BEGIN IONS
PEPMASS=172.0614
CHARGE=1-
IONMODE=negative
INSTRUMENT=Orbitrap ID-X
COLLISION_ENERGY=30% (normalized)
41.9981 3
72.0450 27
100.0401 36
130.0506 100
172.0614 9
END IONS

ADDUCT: [M-H]-
NEUTRAL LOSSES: C2H2O (ketene) to 130.0506
FORMULA: C7H11NO4
CLASS: Amino acids, peptides, and analogues
SMILES: N1(C(C)=O)CC(O)CC1C(=O)O
